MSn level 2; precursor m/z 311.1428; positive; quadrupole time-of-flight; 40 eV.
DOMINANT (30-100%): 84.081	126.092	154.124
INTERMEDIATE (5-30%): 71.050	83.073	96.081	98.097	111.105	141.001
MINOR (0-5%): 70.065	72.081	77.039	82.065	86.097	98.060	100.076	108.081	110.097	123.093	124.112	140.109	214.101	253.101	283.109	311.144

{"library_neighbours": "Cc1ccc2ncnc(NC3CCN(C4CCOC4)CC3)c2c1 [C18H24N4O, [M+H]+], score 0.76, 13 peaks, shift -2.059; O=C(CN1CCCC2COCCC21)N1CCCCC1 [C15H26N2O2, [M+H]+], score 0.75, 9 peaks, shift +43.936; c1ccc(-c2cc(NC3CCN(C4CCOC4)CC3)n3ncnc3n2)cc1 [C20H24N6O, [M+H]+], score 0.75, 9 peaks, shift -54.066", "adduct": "[M+H]+", "candidate_formulas": "C15H22N2O3S (+1.3 ppm), C16H23O4P (+6.9 ppm), C17H20F2O3 (-8.1 ppm); 38 CHNOPSFCl formulas within 10 ppm", "formula": "C15H22N2O3S", "fragments": "154.124 C9H16NO+, 126.092 C7H12NO+, 111.105 C7H13N+, 98.097 C6H12N+, 96.081 C6H10N+, 84.081 C5H10N+, 83.073 C5H9N+, 71.050 C4H7O+", "groups": "tertiary amine; sulfonamide; benzene ring; piperidine", "smiles": "O=S(=O)(NC1CCCN(C2CCOC2)C1)c1ccccc1"}
